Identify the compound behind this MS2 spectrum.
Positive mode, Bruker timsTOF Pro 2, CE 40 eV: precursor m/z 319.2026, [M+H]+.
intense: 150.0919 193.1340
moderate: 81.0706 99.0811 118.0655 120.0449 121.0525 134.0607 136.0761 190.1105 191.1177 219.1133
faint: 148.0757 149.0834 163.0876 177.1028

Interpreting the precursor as [M+H]+ gives M = 319.2026 - 1.0073, i.e. 318.1953 Da.
For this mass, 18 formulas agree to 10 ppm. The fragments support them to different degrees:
C11H26N8OS +0.9 ppm, 80%
C18H26N2O3 +3.1 ppm, 100%
C12H27N6O2P +6.3 ppm, 81%
C11H23FN8O2 +7.9 ppm, 87%
Fragment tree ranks C18H26N2O3 first (+3.1 ppm, RDBE 7).
Diagnostic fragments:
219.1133 C12H15N2O2+, loss of C6H12O
193.1340 C11H17N2O+, loss of C7H10O2
191.1177 C11H15N2O+, loss of C7H12O2
190.1105 C11H14N2O+, loss of C7H13O2
150.0919 C9H12NO+, loss of C9H15NO2
118.0655 C8H8N+, loss of C10H19NO3
99.0811 C6H11O+, loss of C12H16N2O2
It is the C18H26N2O3 compound drawn as COc1ccccc1N1CCN(C(=O)C2CCCOC2C)CC1.
